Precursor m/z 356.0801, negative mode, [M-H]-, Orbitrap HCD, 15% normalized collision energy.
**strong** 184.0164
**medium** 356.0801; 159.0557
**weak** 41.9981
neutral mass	357.0880
precursor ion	C18H15ClN3O3-
fragments	184.0164 C8H7ClNO2-, 159.0557 C9H7N2O-, 41.9981 CNO-
diagnostic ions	41.9981 = cyanate
formula	C18H16ClN3O3
rdbe	12
groups	amide; methoxy; benzene ring; aryl chloride
smiles	COc1cc(Cl)cc(C(=O)NCCc2nnc(-c3ccccc3)o2)c1
